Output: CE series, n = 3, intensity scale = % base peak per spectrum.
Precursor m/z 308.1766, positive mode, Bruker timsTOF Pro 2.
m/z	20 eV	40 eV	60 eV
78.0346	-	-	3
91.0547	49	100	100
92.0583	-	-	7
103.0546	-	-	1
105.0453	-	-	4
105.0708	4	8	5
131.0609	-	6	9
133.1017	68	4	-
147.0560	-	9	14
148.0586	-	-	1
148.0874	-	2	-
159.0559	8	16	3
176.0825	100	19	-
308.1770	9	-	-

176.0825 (C9H10N3O+) is most intense at low collision energy but is overtaken by 91.0547 (C7H7+) at high collision energy.
How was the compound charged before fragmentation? [M+H]+
Annotated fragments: 176.0825 C9H10N3O+, 159.0559 C9H7N2O+, 147.0560 C8H7N2O+, 133.1017 C10H13+, 91.0547 C7H7+
What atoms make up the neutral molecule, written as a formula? C19H21N3O
2D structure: n1c(CNC(c2ccccc2)C(C)C)cc(=O)n2ccccc12
